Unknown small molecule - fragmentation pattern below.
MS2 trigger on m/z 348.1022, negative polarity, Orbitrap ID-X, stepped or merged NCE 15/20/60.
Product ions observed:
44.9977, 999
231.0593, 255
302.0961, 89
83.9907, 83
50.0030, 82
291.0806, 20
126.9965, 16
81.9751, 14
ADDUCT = [M+HCOO]-
NEUTRAL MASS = 303.1041
PRECURSOR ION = C16H18N3O4S-
FRAGMENTS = 302.0961 C15H16N3O2S-; 231.0593 C12H11N2OS-; 83.9907 C3H2NS-
NEUTRAL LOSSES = CH2O2 (formic acid from the adduct) to 302.0961
FORMULA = C15H17N3O2S
RDBE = 9
GROUPS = amide, benzene ring, thiazole
NAME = N2-ETHYL-N4-(2-PHENYLETHYL)-1,3-THIAZOLE-2,4-DICARBOXAMIDE
SMILES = c1ccccc1CCNC(=O)c1csc(C(=O)NCC)n1
